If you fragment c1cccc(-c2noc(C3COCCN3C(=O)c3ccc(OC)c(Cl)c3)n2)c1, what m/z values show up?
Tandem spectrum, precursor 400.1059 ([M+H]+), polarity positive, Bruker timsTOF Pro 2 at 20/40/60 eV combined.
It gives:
77.039, 5 <C6H5+>; 111.000, 5 <C6H4Cl+>; 125.987, 5; 141.011, 5 <C7H6ClO+>; 169.006, 100 <C8H6ClO2+>
CCS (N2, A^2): 196.8
